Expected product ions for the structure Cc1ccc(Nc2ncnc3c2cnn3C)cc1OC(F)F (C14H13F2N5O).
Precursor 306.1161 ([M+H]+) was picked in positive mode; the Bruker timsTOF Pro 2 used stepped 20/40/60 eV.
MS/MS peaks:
high: [306.117 [C14H14F2N5O+] 238.109]
mid: [223.086 133.051 [C6H5N4+] 106.066 [C7H8N+] 79.055 77.039]
low: [237.102]
